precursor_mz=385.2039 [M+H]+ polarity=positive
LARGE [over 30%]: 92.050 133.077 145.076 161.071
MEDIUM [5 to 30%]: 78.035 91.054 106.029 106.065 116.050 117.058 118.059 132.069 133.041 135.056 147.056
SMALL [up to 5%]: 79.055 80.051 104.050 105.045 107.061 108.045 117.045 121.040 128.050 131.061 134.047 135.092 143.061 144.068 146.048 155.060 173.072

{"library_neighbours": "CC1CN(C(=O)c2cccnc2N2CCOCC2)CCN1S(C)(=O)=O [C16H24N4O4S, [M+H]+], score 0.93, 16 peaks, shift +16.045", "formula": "C21H25FN4O2", "smiles": "CC1CN(c2ccccc2F)CCN1C(=O)c1cccnc1N1CCOCC1", "instrument": "Bruker timsTOF Pro 2", "collision_energy": "60 eV", "ccs": "190.4"}
